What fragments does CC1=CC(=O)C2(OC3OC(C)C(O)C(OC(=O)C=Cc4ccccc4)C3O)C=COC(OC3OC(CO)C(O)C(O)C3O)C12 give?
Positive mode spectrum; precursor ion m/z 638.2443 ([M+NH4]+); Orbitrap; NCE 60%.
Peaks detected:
> 30 %:
131.0489 [C9H7O+] / 103.0540 [C8H7+]
≤ 5 %:
137.0597 [C8H9O2+] / 109.0645 [C7H9O+] / 83.0488 [C5H7O+]
